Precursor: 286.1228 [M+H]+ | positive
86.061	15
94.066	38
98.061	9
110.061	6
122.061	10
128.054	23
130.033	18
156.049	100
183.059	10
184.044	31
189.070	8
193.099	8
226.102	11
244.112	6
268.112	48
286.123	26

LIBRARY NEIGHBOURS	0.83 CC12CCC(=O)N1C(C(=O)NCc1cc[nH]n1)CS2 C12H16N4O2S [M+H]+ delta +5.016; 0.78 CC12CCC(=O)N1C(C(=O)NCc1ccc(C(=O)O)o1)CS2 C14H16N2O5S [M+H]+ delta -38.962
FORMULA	C12H19N3O3S
FRAGMENTS	268.112 C12H18N3O2S+, 156.049 C7H10NOS+, 94.066 C6H8N+
NEUTRAL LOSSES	H2O (water) to 268.112
SMILES	CC(=O)NCCNC(=O)C1CSC2(C)CCC(=O)N12
INSTRUMENT	Bruker timsTOF Pro 2
COLLISION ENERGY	20/40/60 eV combined
CCS	161.4
